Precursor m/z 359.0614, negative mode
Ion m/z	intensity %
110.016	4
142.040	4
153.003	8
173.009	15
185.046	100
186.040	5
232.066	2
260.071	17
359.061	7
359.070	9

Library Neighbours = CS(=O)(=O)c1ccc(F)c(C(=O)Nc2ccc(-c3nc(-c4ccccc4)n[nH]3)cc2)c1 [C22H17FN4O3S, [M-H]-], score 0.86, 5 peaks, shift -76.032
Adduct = [M-H]-
Formula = C16H13FN4O3S
Fragments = 185.046 C9H5N4O-, 173.009 C7H6FO2S-, 142.040 C8H4N3-
Rdbe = 12
Smiles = CS(=O)(=O)c1ccc(F)c(C(=O)Nc2cccc(-c3nnc[nH]3)c2)c1
Name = 2-fluoro-5-methanesulfonyl-N-[3-(4H-1,2,4-triazol-3-yl)phenyl]benzamide
Instrument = Bruker timsTOF Pro 2
Collision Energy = 20/40/60 eV combined
Ccs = 199.2
